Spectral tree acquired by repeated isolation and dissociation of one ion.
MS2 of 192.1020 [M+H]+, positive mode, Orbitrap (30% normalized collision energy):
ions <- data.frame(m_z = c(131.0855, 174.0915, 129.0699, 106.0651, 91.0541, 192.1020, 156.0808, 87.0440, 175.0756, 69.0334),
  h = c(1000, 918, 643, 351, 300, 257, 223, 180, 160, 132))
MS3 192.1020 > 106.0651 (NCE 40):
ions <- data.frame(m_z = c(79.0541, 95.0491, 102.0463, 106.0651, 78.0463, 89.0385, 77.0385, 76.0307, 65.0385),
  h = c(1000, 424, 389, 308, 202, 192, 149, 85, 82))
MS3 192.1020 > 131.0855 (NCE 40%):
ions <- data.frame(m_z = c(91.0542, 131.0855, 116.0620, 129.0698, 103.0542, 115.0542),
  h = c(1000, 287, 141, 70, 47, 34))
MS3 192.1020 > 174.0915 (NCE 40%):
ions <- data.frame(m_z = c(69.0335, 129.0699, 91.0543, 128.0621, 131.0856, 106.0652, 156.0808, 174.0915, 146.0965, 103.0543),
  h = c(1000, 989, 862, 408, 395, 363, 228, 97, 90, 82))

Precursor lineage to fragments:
C11H14NO2+ -(C4H6O2)-> C7H8N+
C11H14NO2+ -(CH3NO2)-> C10H11+
C11H14NO2+ -(H2O)-> C11H12NO+
Molecular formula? C11H13NO2
Canonical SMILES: O=C(O)C1CCNC1c1ccccc1
